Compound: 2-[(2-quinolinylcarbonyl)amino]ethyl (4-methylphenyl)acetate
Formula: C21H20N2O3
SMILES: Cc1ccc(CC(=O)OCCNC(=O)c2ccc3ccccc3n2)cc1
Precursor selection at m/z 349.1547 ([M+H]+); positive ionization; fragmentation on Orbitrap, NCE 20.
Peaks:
349.1540 13 C21H21N2O3+
217.0975 49 C12H13N2O2+
199.0867 100 C12H11N2O+
174.0551 6 C10H8NO2+
105.0695 2 C8H9+
